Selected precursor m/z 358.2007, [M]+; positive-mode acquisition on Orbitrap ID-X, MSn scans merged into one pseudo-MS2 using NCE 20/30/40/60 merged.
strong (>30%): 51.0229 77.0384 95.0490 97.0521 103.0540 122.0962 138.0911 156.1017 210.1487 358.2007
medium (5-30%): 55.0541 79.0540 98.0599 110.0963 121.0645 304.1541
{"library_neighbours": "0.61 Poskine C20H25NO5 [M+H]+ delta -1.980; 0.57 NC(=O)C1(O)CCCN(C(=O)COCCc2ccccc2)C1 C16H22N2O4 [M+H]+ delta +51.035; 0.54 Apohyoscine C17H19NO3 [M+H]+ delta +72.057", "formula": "C21H28NO4+", "fragments": "156.1017 C8H14NO2+; 138.0911 C8H12NO+; 122.0962 C8H12N+; 103.0540 C8H7+; 97.0521 C5H7NO+", "diagnostic_ions": "77.0384 = phenyl", "class": "Organic acids and derivatives > Hydroxy acids and derivatives > Beta hydroxy acids and derivatives", "smiles": "C[N+]1(CC2CC2)C2CC(OC(=O)C(CO)c3ccccc3)CC1C1OC12", "name": "cimetropium"}
